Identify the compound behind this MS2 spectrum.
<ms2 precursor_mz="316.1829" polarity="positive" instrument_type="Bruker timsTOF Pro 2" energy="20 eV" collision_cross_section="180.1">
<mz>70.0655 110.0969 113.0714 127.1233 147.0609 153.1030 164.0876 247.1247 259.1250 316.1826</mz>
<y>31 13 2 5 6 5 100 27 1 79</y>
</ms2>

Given [M+H]+, one obtains M = 316.1829 - 1.0073 = 315.1756 Da.
Candidates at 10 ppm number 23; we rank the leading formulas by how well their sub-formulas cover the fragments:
C18H22FN3O +3.0 ppm, 100%
C8H20F3N9O +4.2 ppm, 97%
C15H23F2N3O2 -0.7 ppm, 82%
C15H26FN3OS -7.7 ppm, 82%
C13H25N5O2S +8.7 ppm, 82%
Chosen: C18H22FN3O. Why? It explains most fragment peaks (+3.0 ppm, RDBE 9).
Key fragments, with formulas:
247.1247 C14H16FN2O+, loss of C4H7N
164.0876 C10H11FN+, loss of C8H12N2O
153.1030 C8H13N2O+, loss of C10H10FN
147.0609 C10H8F+, loss of C8H15N3O
127.1233 C7H15N2+, loss of C11H8FNO
110.0969 C7H12N+, loss of C11H11FN2O
70.0655 C4H8N+, loss of C14H15FN2O
Compound: O=C(NCC1CCN1C1CC1)NC1C2Cc3cc(F)ccc3C21; Formula: C18H22FN3O
